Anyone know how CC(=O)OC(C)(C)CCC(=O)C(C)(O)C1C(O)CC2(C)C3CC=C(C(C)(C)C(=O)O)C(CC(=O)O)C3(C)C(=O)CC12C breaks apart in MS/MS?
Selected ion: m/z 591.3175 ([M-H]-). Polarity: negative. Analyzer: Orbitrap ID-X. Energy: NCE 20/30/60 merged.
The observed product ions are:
30-100%: 59.013,135.081. 5-30%: 120.058,331.190,393.226,591.316. 0-5%: 117.071,137.061,155.107,333.205,487.305.
